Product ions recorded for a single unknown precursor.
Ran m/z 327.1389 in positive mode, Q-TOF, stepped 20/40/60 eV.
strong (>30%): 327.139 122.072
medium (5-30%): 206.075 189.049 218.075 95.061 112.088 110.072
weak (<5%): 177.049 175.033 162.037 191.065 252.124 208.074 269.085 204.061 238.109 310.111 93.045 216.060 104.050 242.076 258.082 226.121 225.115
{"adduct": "[M+H]+", "formula": "C16H18N6S", "smiles": "Cc1nc(N2Cc3c(N)nn(C)c3C2)c2c3c(sc2n1)CCC3"}
